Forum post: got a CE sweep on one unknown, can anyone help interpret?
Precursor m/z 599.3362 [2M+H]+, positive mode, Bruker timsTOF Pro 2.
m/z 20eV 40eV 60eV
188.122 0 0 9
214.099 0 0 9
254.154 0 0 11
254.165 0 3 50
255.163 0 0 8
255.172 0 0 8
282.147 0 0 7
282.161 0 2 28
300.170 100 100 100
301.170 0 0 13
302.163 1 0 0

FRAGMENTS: 300.170 C17H22N3O2+; 282.161 C17H20N3O+; 254.165 C16H20N3+
FORMULA: C17H21N3O2
SMILES: Cn1c(C2CC2)nc2cc(NC(=O)C3(O)CCCC3)ccc21
